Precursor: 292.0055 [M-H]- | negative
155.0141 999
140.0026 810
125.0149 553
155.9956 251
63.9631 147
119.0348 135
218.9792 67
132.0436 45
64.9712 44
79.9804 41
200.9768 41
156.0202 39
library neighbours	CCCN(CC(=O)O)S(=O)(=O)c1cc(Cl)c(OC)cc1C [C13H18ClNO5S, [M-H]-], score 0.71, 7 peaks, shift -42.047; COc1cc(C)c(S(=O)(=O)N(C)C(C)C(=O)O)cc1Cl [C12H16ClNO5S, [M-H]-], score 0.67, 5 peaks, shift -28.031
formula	C10H12ClNO5S
fragments	140.0026 C2H6NO4S-, 125.0149 C7H6Cl-, 63.9631 O2S-
smiles	COc1cc(C)c(S(=O)(=O)NCC(=O)O)cc1Cl
instrument	Bruker timsTOF Pro 2
collision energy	60 eV
ccs	161.8
